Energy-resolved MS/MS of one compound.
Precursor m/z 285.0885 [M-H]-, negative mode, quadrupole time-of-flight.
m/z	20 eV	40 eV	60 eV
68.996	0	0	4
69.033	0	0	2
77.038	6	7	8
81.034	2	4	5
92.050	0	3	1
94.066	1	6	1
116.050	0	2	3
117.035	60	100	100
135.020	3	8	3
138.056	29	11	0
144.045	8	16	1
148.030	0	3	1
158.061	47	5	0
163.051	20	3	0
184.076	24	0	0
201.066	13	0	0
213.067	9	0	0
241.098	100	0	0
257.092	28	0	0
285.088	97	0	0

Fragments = 257.092 C14H13N2O3-; 241.098 C14H13N2O2-; 201.066 C11H9N2O2-; 163.051 C8H7N2O2-; 144.045 C9H6NO-
Formula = C15H14N2O4
Name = 2-[N-cyclopropyl-1-(2-phenyl-1,3-oxazol-4-yl)formamido]acetic acid
Smiles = O=C(O)CN(C(=O)c1coc(-c2ccccc2)n1)C1CC1
